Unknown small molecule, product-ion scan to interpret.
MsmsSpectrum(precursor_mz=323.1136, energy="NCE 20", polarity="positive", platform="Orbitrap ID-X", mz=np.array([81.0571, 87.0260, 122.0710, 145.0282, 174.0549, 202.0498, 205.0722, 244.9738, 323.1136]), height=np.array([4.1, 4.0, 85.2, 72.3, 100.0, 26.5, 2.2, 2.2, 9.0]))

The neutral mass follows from [M+H]+ as 323.1136 - 1.0073 = 322.1063 Da.
There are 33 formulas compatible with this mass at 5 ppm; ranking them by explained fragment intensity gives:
C17H14N4O3 -0.8 ppm, 98%
C12H15ClN8O +1.8 ppm, 98%
C11H15N8O2P +2.4 ppm, 98%
C11H20Cl2N6O -3.9 ppm, 98%
Equal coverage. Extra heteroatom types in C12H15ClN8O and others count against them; C17H14N4O3 stands (-0.8 ppm, RDBE 13).
Main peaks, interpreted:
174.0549 C10H8NO2+, loss of C7H7N3O
145.0282 C9H5O2+, loss of C8H10N4O
122.0710 C6H8N3+, loss of C11H7NO3
81.0571 C5H7N+, loss of C12H8N3O3
All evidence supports C17H14N4O3 with the connectivity Cn1cccc1-c1noc(CNC(=O)c2cc3ccccc3o2)n1.
